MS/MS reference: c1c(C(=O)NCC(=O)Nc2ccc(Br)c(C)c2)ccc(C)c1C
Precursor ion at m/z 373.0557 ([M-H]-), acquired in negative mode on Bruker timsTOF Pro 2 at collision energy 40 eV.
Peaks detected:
mz,intensity,formula
78.920,100,Br-
144.082,47,C10H10N-
160.077,8,C10H10NO-
183.977,45,C7H7BrN-
188.073,38,C11H10NO2-
CCS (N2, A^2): 191.2
